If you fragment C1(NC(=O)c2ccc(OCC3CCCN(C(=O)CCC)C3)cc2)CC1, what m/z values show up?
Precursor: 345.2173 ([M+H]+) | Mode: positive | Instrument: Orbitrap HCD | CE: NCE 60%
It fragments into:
44.0493 36 "C2H6N+",
98.0961 100 "C6H12N+",
137.0706 10,
147.0800 4 "C10H11O+",
168.1382 17 "C10H18NO+"
